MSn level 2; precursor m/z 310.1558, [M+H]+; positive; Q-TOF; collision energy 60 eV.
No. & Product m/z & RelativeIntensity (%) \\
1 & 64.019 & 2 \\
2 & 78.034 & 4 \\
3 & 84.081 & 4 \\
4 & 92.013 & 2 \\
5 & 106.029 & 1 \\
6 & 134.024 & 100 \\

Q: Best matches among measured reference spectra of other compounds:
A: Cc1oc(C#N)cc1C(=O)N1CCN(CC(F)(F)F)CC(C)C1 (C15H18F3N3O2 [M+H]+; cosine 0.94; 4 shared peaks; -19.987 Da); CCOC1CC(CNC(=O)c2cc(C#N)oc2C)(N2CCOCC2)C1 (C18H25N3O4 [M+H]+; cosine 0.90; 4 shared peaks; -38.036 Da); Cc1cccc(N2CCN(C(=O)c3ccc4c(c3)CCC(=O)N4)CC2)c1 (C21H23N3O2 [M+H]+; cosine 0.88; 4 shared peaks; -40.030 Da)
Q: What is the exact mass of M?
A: 309.1477
Q: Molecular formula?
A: C18H19N3O2
Q: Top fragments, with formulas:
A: 134.024 C7H4NO2+; 84.081 C5H10N+; 78.034 C5H4N+
Q: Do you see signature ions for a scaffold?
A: 84.081 = tetrahydropyridinium (piperidine type)
Q: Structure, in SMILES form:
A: Cc1oc(C#N)cc1C(=O)N1CCCC(Nc2ccccc2)C1
